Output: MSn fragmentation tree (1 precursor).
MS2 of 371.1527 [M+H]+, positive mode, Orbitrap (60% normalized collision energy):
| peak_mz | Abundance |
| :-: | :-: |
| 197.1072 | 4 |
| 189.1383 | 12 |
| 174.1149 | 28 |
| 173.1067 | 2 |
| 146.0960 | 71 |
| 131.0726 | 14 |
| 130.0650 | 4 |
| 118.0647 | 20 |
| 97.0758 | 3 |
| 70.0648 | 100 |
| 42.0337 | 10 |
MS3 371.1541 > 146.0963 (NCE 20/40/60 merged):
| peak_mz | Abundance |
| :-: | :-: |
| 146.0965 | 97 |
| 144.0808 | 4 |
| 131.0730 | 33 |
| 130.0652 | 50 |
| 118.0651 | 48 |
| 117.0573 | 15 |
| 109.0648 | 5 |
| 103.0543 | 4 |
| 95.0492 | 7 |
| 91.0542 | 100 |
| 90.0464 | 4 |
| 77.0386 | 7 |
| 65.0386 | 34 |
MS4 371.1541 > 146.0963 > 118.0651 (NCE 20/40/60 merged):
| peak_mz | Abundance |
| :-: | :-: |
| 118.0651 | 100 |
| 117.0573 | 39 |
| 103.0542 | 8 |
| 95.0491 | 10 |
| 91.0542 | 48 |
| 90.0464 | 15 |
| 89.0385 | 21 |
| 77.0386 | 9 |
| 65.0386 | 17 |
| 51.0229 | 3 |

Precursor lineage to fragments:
C19H23N4O2S+ -(C9H11N3O2S)-> C10H12N+ -(C2H4)-> C8H8N+
Question: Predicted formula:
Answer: C19H22N4O2S
Question: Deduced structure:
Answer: Cc1ccccc1N1CCN(CC2=NS(=O)(=O)c3ccccc3N2)CC1
